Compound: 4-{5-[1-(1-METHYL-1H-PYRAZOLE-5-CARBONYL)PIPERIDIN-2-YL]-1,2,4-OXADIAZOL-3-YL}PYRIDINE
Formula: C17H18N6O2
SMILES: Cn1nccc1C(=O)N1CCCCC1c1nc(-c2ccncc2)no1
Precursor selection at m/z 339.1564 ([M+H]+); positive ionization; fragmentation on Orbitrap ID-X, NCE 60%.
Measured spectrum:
above 30% of base peak: 105.044; 109.039. 5-30%: 121.039; 148.050. below 5%: 82.065.
